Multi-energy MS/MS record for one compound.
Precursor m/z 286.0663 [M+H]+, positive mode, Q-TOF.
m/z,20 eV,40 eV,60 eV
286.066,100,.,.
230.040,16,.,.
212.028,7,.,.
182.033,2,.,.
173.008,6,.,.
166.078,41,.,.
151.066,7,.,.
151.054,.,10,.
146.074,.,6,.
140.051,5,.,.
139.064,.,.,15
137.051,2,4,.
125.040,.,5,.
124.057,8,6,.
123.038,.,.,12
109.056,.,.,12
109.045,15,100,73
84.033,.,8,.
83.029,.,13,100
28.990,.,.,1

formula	C11H12FN3O3S
smiles	CCc1nc(NS(=O)(=O)c2cc(C)cc(F)c2)no1
name	N-(5-ethyl-1,2,4-oxadiazol-3-yl)-3-fluoro-5-methylbenzene-1-sulfonamide
